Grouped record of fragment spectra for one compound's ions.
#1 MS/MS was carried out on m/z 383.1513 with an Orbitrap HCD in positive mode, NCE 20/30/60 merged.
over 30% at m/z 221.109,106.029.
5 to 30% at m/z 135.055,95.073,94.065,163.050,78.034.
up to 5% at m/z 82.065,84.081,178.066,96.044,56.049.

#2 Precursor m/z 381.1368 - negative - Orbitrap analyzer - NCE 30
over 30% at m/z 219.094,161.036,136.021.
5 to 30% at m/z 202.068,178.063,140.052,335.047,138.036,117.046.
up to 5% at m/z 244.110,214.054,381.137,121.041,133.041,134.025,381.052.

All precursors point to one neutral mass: 382.1440 from 383.1513 as [M+H]+, 382.1441 from 381.1368 as [M-H]-.
Elemental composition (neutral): C20H19FN4O3. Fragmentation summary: from the [M+H]+ precursor, 221.109 C12H14FN2O+, 163.050 C8H7N2O2+, 135.055 C7H7N2O+, 106.029 C6H4NO+, 94.065 C6H8N+. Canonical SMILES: O=C(NCC(=O)N1CCC(c2noc3cc(F)ccc23)CC1)c1cccnc1.
